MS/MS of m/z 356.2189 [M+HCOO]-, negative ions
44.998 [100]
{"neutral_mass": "311.2209", "candidate_formulas": "C16H29N3O3 (-0.6 ppm), C10H30N7O2P (+2.7 ppm), C13H30FN3O4 (-4.3 ppm); 7 CHNOPSFCl formulas within 5 ppm", "formula": "C16H29N3O3", "smiles": "CC(C)CC(=O)N1CCC(NC(=O)NC2CCOCC2)CC1", "instrument": "Orbitrap ID-X", "collision_energy": "NCE 60%"}
